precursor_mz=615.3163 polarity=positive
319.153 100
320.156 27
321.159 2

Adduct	[2M+Na]+
Formula	C17H20N4O
Fragments	319.153 C17H20N4NaO+
Instrument	Bruker timsTOF Pro 2
Collision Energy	20 eV
Ccs	235.9
